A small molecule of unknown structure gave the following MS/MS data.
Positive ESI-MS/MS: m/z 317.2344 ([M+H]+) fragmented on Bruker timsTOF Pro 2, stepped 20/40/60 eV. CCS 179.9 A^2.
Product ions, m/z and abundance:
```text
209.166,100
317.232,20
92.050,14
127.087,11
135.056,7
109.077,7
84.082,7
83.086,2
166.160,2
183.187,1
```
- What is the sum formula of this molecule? C18H28N4O
- SMILES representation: O=C(NCc1ccccn1)NC1CCN(C2CCCCC2)CC1
